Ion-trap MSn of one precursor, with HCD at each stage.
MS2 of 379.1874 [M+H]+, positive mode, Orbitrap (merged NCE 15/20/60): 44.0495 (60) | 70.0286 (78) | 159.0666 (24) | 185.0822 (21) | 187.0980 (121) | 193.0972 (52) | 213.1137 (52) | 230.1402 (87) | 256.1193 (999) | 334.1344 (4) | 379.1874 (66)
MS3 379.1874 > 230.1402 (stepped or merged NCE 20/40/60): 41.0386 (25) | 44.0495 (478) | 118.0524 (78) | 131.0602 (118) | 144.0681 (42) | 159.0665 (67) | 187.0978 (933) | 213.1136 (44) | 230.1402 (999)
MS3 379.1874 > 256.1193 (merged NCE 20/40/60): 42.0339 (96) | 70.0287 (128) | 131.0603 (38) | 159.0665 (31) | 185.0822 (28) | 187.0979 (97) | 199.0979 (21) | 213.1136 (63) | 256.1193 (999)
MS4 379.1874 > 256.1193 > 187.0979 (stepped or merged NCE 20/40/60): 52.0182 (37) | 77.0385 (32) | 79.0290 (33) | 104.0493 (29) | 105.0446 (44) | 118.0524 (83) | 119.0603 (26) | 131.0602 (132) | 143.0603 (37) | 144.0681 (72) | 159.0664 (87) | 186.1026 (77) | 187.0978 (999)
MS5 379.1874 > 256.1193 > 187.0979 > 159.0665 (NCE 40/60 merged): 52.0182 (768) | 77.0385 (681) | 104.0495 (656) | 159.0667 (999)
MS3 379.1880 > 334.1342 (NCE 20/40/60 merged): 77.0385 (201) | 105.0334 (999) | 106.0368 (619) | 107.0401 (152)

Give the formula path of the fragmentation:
C20H23N6O2+ -(C8H7NO2)-> C12H16N5+
C20H23N6O2+ -(C7H9NO)-> C13H14N5O+ -(C3H3NO)-> C10H11N4+ -(C2H4)-> C8H7N4+
Which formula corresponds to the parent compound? C20H22N6O2. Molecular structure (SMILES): COc1ccccc1NC(=O)NCCn1nc(-c2cnccn2)cc1C1CC1.
